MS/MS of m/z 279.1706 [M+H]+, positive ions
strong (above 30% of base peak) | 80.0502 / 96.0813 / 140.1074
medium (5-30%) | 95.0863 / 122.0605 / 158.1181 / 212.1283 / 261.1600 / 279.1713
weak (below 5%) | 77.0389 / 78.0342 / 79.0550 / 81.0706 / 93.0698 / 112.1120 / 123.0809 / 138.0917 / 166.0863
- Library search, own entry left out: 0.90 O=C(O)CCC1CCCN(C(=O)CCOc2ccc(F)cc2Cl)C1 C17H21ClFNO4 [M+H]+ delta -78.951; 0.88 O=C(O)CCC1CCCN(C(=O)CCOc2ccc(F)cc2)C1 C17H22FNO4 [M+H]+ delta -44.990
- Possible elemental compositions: C15H22N2O3 (+1.0 ppm), C9H23N6O2P (+4.7 ppm), C15H25ClF2 (+7.3 ppm), C13H19FN6 (-7.9 ppm), C15H22F4 (-8.8 ppm); 13 CHNOPSFCl formulas within 10 ppm
- Empirical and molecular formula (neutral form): C15H22N2O3
- Which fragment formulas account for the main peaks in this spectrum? 261.1600 C15H21N2O2+, 212.1283 C11H18NO3+, 158.1181 C8H16NO2+, 140.1074 C8H14NO+, 122.0605 C7H8NO+, 96.0813 C6H10N+, 95.0863 C7H11+, 80.0502 C5H6N+
- Identify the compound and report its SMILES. C(CC(=O)O)C1CCCN(C(=O)CCn2cccc2)C1
- Chemical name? 3-{1-[3-(1H-pyrrol-1-yl)propanoyl]piperidin-3-yl}propanoic acid
- Which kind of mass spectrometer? Bruker timsTOF Pro 2
- Which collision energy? stepped 20/40/60 eV
- CCS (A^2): 161.1
